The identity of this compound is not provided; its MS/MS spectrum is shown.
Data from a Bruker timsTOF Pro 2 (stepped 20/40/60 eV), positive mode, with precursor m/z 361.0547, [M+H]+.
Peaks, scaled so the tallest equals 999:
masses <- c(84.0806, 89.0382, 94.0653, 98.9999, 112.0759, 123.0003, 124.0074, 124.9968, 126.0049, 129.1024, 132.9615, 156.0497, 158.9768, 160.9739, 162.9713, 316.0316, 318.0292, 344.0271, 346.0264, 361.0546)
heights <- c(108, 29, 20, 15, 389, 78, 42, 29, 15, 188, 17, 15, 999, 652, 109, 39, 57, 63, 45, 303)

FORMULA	C15H18Cl2N2O2S
SMILES	NC(=O)C1CCN(C(=O)CSCc2ccc(Cl)c(Cl)c2)CC1
